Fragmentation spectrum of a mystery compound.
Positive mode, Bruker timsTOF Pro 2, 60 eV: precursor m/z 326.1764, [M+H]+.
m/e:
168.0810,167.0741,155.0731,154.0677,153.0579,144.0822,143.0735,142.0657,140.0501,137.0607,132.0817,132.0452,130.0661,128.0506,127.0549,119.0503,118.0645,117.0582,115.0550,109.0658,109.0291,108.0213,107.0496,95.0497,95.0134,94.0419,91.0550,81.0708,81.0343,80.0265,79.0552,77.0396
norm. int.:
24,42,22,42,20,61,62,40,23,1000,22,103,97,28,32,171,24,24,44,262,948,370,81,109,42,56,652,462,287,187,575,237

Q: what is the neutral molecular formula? C20H23NO3
Structure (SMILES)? C1COCCC12CN(C(=O)c1ccoc1CCC)c1ccccc12
